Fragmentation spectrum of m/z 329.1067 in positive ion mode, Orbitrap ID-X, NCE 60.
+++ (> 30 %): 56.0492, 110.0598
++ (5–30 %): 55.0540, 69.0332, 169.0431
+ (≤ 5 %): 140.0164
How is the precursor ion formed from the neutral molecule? [M+H]+
Molecular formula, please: C16H16N4O2S
Can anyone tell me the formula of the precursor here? C16H17N4O2S+
Structural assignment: Cc1ccc(-c2noc(CSc3nc(=O)c(C)c(C)[nH]3)n2)cc1
